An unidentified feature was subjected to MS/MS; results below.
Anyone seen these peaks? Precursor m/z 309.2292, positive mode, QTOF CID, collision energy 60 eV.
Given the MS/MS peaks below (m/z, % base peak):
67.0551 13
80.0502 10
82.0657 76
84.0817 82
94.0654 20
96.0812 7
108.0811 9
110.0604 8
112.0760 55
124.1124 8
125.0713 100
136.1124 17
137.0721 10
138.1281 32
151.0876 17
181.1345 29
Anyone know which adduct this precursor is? [M+H]+. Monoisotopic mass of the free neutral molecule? 308.2212. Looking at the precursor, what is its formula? C16H29N4O2+. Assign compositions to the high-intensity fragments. 125.0713 C6H9N2O+; 84.0817 C5H10N+; 82.0657 C5H8N+. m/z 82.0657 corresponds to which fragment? C5H8N+. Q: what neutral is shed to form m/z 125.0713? C10H20N2O. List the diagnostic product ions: 84.0817 = tetrahydropyridinium (piperidine type). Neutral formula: C16H28N4O2. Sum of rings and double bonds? 5. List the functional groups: amide; tertiary amine; urea; piperidine. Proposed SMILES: C=C(C)CN1CCC(NC(=O)N2CCC(C(N)=O)CC2)CC1.
